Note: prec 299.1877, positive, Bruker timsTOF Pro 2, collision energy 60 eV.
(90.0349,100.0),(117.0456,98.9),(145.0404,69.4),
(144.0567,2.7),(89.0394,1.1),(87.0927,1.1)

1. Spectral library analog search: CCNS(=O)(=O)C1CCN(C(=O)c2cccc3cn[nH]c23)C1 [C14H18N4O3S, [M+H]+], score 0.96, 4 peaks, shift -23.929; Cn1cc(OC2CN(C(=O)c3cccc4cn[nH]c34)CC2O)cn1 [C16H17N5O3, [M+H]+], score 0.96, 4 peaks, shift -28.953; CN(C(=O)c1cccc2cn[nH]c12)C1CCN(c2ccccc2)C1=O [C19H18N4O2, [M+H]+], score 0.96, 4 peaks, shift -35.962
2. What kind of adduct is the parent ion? [M+H]+
3. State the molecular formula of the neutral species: C17H22N4O
4. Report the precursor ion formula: C17H23N4O+
5. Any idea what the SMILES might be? c12cccc(C(=O)N3CCN(C4CCCC4)CC3)c1[nH]nc2
6. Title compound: 7-(4-cyclopentylpiperazine-1-carbonyl)-1H-indazole
